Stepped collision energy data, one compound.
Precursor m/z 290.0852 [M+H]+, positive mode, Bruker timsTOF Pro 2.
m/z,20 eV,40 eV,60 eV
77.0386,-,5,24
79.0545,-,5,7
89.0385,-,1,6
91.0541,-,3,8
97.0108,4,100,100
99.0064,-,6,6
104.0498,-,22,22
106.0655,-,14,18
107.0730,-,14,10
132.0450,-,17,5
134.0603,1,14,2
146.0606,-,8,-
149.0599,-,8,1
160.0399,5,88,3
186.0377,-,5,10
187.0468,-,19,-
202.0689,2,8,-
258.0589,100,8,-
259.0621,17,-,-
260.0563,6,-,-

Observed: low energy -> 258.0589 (C14H12NO2S+) base peak; high energy -> 97.0108 (C5H5S+) base peak.
Which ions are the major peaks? 258.0589 C14H12NO2S+; 187.0468 C11H9NS+; 160.0399 C9H6NO2+; 134.0603 C8H8NO+; 132.0450 C8H6NO+; 107.0730 C7H9N+; 106.0655 C7H8N+; 104.0498 C7H6N+
Formula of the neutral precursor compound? C15H15NO3S
Molecular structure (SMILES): COC(=O)c1ccc(C)c(NC(=O)Cc2ccsc2)c1
